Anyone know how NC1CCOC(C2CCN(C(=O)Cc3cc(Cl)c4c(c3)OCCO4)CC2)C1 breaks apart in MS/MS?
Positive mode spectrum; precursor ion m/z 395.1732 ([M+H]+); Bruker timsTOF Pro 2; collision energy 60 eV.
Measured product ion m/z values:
x=91.0548 | h=0.11 | ann=C7H7+ / x=96.0813 | h=0.36 | ann=C6H10N+ /
x=114.0918 | h=0.12 | ann=C6H12NO+ / x=155.0262 | h=0.14 | ann=C8H8ClO+ /
x=157.0055 | h=0.18 | ann=C7H6ClO2+ / x=165.0105 | h=0.08 | ann=C9H6ClO+ /
x=168.1387 | h=0.08 | ann=C10H18NO+ / x=183.0211 | h=1.00 | ann=C9H8ClO2+
Collision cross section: 194.8
